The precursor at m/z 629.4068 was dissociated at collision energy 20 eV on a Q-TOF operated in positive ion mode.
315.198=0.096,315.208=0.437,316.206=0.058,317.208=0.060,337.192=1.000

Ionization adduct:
[2M+H]+
Neutral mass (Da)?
314.1994
Assigned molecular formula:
C19H26N2O2
Which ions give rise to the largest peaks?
315.208 C19H27N2O2+
